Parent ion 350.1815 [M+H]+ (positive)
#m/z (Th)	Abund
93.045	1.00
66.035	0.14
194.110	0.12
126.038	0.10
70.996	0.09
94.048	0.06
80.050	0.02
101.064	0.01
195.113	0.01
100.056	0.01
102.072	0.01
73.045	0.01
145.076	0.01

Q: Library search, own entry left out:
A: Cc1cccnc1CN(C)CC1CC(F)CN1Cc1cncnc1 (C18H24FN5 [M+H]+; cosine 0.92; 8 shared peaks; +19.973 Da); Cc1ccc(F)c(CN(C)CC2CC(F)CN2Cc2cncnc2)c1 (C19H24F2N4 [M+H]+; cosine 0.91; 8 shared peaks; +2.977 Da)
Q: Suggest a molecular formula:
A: C17H24FN5S
Q: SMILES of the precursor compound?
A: CCc1nc(CN(C)CC2CC(F)CN2Cc2cncnc2)cs1
Q: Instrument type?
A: Bruker timsTOF Pro 2
Q: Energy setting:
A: 60 eV
Q: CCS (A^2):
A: 175.3
